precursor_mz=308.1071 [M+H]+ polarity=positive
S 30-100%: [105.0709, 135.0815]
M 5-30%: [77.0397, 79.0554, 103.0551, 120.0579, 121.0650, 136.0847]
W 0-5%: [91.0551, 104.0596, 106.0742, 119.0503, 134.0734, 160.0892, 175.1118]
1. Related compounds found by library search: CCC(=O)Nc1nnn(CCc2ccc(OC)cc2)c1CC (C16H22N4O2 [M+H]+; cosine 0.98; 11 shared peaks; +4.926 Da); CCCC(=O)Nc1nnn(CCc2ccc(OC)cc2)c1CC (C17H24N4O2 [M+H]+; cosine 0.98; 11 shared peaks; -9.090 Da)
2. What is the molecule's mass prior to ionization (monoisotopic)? 307.0991
3. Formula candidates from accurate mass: C14H17N3O3S (+2.5 ppm), C12H14FN7S (-5.6 ppm), C9H17F4N3O2S (+6.7 ppm), C16H15F2NO3 (-7.1 ppm), C9H15F2N7OS (-9.3 ppm); 45 CHNOPSFCl formulas within 10 ppm
4. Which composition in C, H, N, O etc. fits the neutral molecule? C14H17N3O3S
5. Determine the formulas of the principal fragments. 135.0815 C9H11O+, 105.0709 C8H9+, 103.0551 C8H7+, 79.0554 C6H7+, 77.0397 C6H5+
6. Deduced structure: COc1ccc(CCS(=O)(=O)c2nncn2C2CC2)cc1
7. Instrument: Bruker timsTOF Pro 2
8. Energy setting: 40 eV
9. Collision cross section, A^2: 161.8
